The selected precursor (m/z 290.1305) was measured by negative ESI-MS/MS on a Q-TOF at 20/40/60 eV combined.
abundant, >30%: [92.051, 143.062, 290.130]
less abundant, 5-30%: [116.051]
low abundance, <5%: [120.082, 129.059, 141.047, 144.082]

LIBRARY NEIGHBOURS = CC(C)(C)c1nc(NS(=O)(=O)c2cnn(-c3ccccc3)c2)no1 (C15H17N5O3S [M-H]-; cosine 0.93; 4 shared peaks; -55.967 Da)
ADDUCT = [M-H]-
NEUTRAL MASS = 291.1372
CANDIDATE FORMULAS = C15H18FN3O2 (-1.8 ppm), C18H17N3O (+2.1 ppm), C8H18FN9S (-4.2 ppm), C10H21F4N3S (-5.0 ppm), C7H19F2N5O5 (+8.1 ppm); 21 CHNOPSFCl formulas within 10 ppm
FORMULA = C18H17N3O
FRAGMENTS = 143.062 C9H7N2-; 116.051 C8H6N-; 92.051 C6H6N-
SMILES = CCc1ccccc1NC(=O)c1cnn(-c2ccccc2)c1
